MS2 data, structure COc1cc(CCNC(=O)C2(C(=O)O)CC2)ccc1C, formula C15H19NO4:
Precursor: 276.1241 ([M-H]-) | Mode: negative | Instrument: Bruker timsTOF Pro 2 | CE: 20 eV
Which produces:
> 30 %: 84.0453,232.1342,276.1241
5–30 %: 135.0817
Collision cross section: 167.9
